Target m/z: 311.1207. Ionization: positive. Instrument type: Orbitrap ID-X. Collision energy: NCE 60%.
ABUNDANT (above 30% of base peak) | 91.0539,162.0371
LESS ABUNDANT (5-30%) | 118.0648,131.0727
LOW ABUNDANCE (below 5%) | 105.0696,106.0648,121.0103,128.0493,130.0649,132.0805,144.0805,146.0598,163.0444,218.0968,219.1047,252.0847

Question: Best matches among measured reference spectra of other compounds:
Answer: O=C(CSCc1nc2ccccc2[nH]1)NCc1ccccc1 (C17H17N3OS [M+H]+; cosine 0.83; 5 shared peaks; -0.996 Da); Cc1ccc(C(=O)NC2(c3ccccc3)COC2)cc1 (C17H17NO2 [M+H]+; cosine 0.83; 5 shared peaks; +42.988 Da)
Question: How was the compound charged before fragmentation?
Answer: [M+H]+
Question: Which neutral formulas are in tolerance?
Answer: C7H18ClF3N6O2 (+0.8 ppm), C10H14N8O4 (-1.2 ppm), C18H18N2OS (-1.8 ppm); 22 CHNOPSFCl formulas within 5 ppm
Question: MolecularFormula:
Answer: C18H18N2OS
Question: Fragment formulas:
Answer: 162.0371 C9H8NS+; 131.0727 C9H9N+; 118.0648 C8H8N+; 106.0648 C7H8N+; 91.0539 C7H7+
Question: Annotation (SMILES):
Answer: Cn1cc(SCC(=O)NCc2ccccc2)c2ccccc21
